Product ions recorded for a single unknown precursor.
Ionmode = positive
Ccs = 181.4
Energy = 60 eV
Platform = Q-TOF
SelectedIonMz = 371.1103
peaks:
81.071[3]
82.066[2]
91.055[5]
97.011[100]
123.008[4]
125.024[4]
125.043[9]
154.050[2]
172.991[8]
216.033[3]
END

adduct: [M+H]+
formula: C16H22N2O4S2
smiles: Cc1oc(C(=O)N(C)C(C)Cc2ccsc2)cc1S(=O)(=O)N(C)C
name: 4-(dimethylsulfamoyl)-N,5-dimethyl-N-[1-(thiophen-3-yl)propan-2-yl]furan-2-carboxamide
